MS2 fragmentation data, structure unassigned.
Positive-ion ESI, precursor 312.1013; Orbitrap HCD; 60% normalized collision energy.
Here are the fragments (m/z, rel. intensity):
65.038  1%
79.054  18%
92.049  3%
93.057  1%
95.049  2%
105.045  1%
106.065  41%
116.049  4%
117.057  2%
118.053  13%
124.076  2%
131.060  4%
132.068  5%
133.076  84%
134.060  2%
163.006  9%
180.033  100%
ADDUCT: [M+H]+
FORMULA: C16H14ClN5
SMILES: Clc1ccc2ncnc(N3C4CCC3c3cn[nH]c3C4)c2c1
